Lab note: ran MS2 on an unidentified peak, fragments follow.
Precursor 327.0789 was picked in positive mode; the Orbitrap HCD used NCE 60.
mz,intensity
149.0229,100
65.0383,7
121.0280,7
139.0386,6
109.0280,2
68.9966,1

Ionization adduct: [M+H]+. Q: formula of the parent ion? C17H15N2O3S+. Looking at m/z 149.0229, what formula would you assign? C8H5O3+. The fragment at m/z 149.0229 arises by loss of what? C9H10N2S. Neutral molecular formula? C17H14N2O3S. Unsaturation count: 12. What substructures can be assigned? amide, benzene ring, thiazole. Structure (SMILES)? O=C(Nc1nc2c(C)cc(C)cc2s1)c1ccc2c(c1)OCO2. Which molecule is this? N-(4,6-dimethyl-1,3-benzothiazol-2-yl)-1,3-benzodioxole-5-carboxamide.
